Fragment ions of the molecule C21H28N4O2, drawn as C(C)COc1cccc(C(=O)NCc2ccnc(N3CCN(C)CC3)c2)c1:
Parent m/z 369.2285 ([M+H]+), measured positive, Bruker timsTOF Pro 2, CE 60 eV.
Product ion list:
93.0340	9	C6H5O+
107.0609	3	C6H7N2+
120.0687	6	C7H8N2+
121.0289	24	C7H5O2+
121.0765	17	C7H9N2+
131.0608	8	C8H7N2+
132.0686	9	C8H8N2+
133.0757	6	C8H9N2+
134.0845	21	C8H10N2+
135.0829	6	C9H11O+
147.0847	6
148.0876	100	C8H10N3+
163.0766	11	C10H11O2+
174.1036	20	C10H12N3+
197.1079	7	C13H13N2+
240.1135	3	C14H14N3O+
252.1135	5	C15H14N3O+
268.1090	26	C15H14N3O2+
270.1240	12	C15H16N3O2+
312.1715	4	C18H22N3O2+
Ion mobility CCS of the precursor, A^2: 202.2
